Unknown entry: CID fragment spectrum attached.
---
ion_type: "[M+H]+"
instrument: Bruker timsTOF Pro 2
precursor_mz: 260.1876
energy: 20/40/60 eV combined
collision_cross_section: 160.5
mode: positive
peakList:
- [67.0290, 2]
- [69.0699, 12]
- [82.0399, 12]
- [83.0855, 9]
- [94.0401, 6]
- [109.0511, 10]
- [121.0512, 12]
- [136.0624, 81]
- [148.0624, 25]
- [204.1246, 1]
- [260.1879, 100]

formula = C14H21N5
smiles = CC(C)CC1(C)CCCN1c1nccn2cnnc12
